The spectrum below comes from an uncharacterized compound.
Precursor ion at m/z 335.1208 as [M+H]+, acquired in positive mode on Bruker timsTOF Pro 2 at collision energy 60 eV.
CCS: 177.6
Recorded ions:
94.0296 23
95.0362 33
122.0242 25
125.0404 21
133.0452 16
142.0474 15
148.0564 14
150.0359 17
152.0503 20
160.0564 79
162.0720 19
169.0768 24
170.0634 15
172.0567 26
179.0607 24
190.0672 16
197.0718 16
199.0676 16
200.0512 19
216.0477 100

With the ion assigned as [M+H]+, the free molecule has mass 335.1208 - 1.0073 = 334.1135.
Taking C17H16F2N2O3 from the 75 candidates at 10 ppm (+1.9 ppm error, RDBE 10).
Peak-by-peak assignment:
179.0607 C12H7N2+, loss of C5H10F2O3
172.0567 C8H8F2NO+, loss of C9H9NO2
152.0503 C8H7FNO+, loss of C9H10FNO2
142.0474 C7H6F2N+, loss of C10H11NO3
95.0362 C5H5NO+, loss of C12H12F2NO2
These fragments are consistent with N-[3-(difluoromethyl)phenyl]-2-(oxolan-3-yloxy)pyridine-4-carboxamide, C17H16F2N2O3 (O=C(Nc1cccc(C(F)F)c1)c1ccnc(OC2CCOC2)c1).
